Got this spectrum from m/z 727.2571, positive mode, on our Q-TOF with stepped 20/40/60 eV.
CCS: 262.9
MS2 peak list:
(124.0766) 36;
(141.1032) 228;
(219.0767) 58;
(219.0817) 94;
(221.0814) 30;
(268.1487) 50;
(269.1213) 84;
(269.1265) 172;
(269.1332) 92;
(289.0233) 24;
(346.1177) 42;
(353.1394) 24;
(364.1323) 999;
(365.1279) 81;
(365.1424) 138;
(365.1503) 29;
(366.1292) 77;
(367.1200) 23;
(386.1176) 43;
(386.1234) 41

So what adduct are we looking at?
[2M+H]+
Molecular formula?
C17H21N3O4S
Structure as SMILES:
CS(=O)(=O)NCC1CCCCN1C(=O)c1cc(-c2ccccc2)on1
